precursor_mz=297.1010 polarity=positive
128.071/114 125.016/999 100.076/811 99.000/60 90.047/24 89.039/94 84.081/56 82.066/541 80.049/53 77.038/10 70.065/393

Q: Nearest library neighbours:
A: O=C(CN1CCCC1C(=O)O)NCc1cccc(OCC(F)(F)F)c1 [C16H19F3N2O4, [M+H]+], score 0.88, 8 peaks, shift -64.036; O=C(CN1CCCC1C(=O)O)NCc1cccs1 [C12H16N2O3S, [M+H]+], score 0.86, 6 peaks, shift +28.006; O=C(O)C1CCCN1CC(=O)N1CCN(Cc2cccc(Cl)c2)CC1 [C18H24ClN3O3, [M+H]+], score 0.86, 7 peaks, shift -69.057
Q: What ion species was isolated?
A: [M+H]+
Q: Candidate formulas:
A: C14H17ClN2O3 (+3.2 ppm), C9H18Cl2N6O (+6.1 ppm), C11H18ClF5O (-9.8 ppm); 42 CHNOPSFCl formulas within 10 ppm
Q: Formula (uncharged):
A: C14H17ClN2O3
Q: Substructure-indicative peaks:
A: 125.016 = chlorobenzyl; 70.065 = pyrrolinium (proline/pyrrolidine immonium)
Q: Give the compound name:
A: 1-({[(3-chlorophenyl)methyl]carbamoyl}methyl)pyrrolidine-2-carboxylic acid
Q: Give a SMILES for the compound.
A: O=C(CN1CCCC1C(=O)O)NCc1cccc(Cl)c1
Q: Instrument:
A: Bruker timsTOF Pro 2
Q: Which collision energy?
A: 60 eV
Q: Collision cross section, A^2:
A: 173.4
